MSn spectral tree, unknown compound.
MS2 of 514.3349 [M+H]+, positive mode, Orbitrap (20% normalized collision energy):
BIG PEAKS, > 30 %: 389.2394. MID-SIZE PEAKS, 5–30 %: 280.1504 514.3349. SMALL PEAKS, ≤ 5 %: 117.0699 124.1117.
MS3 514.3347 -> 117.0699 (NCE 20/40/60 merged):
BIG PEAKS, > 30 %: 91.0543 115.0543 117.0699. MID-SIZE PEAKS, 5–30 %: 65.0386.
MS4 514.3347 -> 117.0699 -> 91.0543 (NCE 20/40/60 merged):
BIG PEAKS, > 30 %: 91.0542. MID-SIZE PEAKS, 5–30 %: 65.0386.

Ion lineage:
C29H42F2N5O+ -(C20H33F2N5O)-> C9H9+ -(C2H2)-> C7H7+
Formula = C29H41F2N5O
Name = Maraviroc
Smiles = Cc1nnc(C(C)C)n1C1CC2CCC(C1)N2CCC(NC(=O)C1CCC(F)(F)CC1)c1ccccc1
